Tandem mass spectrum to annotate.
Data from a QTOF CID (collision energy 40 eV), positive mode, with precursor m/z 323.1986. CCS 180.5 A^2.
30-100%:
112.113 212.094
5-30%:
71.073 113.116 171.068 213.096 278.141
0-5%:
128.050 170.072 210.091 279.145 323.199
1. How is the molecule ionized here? [M+H]+
2. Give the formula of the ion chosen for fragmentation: C18H23N6+
3. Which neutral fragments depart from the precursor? C2H7N (dimethylamine or ethylamine) to 278.141
4. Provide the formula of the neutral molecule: C18H22N6
5. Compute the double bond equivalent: 11
6. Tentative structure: CN(C)C1CCC(Nc2cc(-c3ccccc3)nc3ncnn23)C1
